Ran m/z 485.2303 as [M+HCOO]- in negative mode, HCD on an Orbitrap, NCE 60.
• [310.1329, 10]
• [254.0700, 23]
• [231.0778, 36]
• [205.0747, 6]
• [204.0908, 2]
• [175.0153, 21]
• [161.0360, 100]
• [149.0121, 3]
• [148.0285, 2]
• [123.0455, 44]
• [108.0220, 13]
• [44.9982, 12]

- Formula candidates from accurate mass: C15H33FN8O4S (-1.9 ppm), C24H37ClO5 (-1.9 ppm), C25H32N2O5 (+2.2 ppm), C17H36N4O7S (+3.7 ppm); 53 CHNOPSFCl formulas within 5 ppm
- Suggest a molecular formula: C25H32N2O5
- Determine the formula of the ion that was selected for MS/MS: C26H33N2O7-
- Top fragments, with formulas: 310.1329 C18H18N2O3-; 254.0700 C14H10N2O3-; 231.0778 C12H11N2O3-; 123.0455 C7H7O2-; 108.0220 C6H4O2-
- Resolved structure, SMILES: COc1cccc(OCC(=O)Nc2ccc3c(c2)N(CCC(C)C)C(=O)C(C)(C)CO3)c1
